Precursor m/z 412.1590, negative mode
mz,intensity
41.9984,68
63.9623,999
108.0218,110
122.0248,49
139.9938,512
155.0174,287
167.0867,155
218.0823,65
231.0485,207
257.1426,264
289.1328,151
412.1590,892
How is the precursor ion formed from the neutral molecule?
[M-H]-
Neutral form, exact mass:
413.1661
Formulas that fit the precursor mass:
C23H27NO4S (+0.5 ppm), C12H24FN7O8 (-1.8 ppm), C25H29Cl2N (-3.5 ppm); 59 CHNOPSFCl formulas within 5 ppm
Elemental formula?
C23H27NO4S
Major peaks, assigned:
257.1426 C16H19NO2-; 231.0485 C13H11O2S-; 155.0174 C7H7O2S-; 139.9938 C6H4O2S-; 108.0218 C6H4O2-; 63.9623 O2S-; 41.9984 CNO-
The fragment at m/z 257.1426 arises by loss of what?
C7H7O2S
Identify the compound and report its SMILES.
N(CC1(C)CCOC1C1CC1)C(=O)c1cccc(S(=O)(=O)Cc2ccccc2)c1
Instrument:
Orbitrap ID-X, MSn scans merged into one pseudo-MS2
Energy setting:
NCE 20/40/45/60 merged
